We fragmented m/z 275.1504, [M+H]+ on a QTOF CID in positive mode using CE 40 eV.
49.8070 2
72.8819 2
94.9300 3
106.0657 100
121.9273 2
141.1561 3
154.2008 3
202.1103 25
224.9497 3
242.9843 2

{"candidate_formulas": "C14H18N4O2 (+0.5 ppm), C9H21F3N4S (-2.8 ppm), C11H19FN4O3 (-3.6 ppm); 13 CHNOPSFCl formulas within 10 ppm", "formula": "C14H18N4O2", "precursor_ion": "C14H19N4O2+", "groups": "amide; benzene ring", "smiles": "CC(=O)Nc1ccc(CNc2nnc(C(C)C)o2)cc1", "name": "N-[4-({[5-(propan-2-yl)-1,3,4-oxadiazol-2-yl]amino}methyl)phenyl]acetamide"}
